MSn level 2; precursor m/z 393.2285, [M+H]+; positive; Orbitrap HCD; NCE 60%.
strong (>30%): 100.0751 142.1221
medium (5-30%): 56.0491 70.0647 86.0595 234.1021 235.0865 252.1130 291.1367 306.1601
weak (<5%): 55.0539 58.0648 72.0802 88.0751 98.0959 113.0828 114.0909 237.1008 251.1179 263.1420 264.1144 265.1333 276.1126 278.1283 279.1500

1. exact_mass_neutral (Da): 392.2212
2. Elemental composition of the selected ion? C23H29N4O2+
3. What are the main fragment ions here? 306.1601 C19H20N3O+; 252.1130 C15H14N3O+; 235.0865 C15H11N2O+; 142.1221 C8H16NO+; 100.0751 C5H10NO+; 86.0595 C4H8NO+; 70.0647 C4H8N+; 56.0491 C3H6N+
4. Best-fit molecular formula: C23H28N4O2
5. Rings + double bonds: 12
6. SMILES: c1cccc2nc(-c3ccc(OC)cc3)nc(NC(CC)CN3CCOCC3)c12
7. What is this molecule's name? 2-(4-METHOXYPHENYL)-N-[1-(MORPHOLIN-4-YL)BUTAN-2-YL]QUINAZOLIN-4-AMINE
